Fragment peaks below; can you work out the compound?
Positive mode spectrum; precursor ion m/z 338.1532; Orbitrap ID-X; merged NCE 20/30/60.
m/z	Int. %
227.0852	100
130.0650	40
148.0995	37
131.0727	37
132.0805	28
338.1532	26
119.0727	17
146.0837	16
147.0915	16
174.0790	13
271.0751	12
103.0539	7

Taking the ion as [M+H]+, the neutral mass is 338.1532 - 1.0073 = 337.1459 Da.
Against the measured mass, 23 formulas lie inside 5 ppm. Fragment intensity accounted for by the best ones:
C16H23N3O3S -0.3 ppm, 96%
C14H17F2N7O -1.0 ppm, 96%
C17H16FN7 +2.4 ppm, 92%
Coverage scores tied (C16H23N3O3S, C14H17F2N7O); formula set to C16H23N3O3S (-0.3 ppm, RDBE 7).
Peak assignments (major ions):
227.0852 C10H15N2O2S+, loss of C6H9NO
174.0790 C10H10N2O+, loss of C6H14NO2S
148.0995 C9H12N2+, loss of C7H12NO3S
147.0915 C9H11N2+, loss of C7H13NO3S
146.0837 C9H10N2+, loss of C7H14NO3S
132.0805 C9H10N+, loss of C7H14N2O3S
131.0727 C9H9N+, loss of C7H15N2O3S
130.0650 C9H8N+, loss of C7H16N2O3S
119.0727 C8H9N+, loss of C8H15N2O3S
Structural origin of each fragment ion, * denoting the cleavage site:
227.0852 *N1CCc2c(cccc2NS(C)(=O)=O)C1
148.0995 *Nc1cccc2c1CCN(*)C2
147.0915 *Nc1cccc2c1CCN(*)C2
146.0837 *Nc1cccc2c1CCN(*)C2
Solution: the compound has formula C16H23N3O3S and SMILES O=S(C)(=O)Nc1cccc2c1CCN(C(=O)NCC1CCC1)C2.
